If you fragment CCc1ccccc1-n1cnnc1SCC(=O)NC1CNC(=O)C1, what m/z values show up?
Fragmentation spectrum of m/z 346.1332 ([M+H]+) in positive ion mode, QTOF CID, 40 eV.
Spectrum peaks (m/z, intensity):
moz = np.array([84.0446,142.0657,164.0534,172.0869,190.0442,218.0753,246.0700,248.0677])
RelativeIntensity = np.array([25,8,18,9,25,70,100,8])
ion = ["C4H6NO+","","","C10H10N3+","C9H8N3S+","C11H12N3S+","C12H12N3OS+",""]
